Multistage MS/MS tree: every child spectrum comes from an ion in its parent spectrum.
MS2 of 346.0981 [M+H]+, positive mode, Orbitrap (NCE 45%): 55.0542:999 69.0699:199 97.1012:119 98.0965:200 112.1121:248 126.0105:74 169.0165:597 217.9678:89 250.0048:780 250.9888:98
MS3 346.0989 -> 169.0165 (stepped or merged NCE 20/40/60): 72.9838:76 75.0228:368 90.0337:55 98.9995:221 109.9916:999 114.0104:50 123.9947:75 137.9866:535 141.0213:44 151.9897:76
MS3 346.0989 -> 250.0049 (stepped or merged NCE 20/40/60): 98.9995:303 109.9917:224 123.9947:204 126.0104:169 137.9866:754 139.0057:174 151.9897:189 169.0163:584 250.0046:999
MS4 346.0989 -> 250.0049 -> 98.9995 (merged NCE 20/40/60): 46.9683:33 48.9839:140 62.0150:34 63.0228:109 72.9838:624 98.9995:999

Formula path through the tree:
C14H21ClN3O3S+ -(C7H15NO2S)-> C7H6ClN2O+
C14H21ClN3O3S+ -(C7H12)-> C7H9ClN3O3S+
What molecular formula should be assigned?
C14H20ClN3O3S
Predicted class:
Benzenoids > Benzene and substituted derivatives > Benzenesulfonamides
Identify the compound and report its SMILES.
CC1CCCC(C)N1NC(=O)c1ccc(Cl)c(S(N)(=O)=O)c1
Name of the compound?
clopamide
